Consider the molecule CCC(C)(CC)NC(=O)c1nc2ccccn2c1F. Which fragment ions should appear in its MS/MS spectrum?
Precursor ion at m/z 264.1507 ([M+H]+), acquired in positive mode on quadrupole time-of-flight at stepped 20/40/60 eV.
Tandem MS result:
{"mass_to_charge": [163.0311,180.0578,135.0364,108.0251,83.0295,90.0349,78.0345], "I": [100.0,49.2,41.3,11.8,5.4,4.5,4.3], "annotation": ["C8H4FN2O+","C8H7FN3O+","C7H4FN2+","","","",""]}
CCS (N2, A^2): 162.0
